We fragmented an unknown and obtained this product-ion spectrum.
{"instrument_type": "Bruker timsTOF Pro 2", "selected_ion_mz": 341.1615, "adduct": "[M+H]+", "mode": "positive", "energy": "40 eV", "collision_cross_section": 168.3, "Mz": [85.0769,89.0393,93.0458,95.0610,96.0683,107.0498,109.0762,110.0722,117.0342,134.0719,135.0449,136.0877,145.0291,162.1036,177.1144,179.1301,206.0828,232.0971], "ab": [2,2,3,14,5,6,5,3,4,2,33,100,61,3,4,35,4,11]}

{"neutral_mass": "340.1535", "precursor_ion": "C18H21N4O3+", "fragments": "179.1301 C9H15N4+; 145.0291 C9H5O2+; 136.0877 C7H10N3+", "formula": "C18H20N4O3", "rdbe": "11", "groups": "carboxylic acid, amide, aniline nitrogen, benzene ring, piperazine", "smiles": "Cc1nccnc1N1CCN(C(=O)Cc2ccc(C(=O)O)cc2)CC1"}
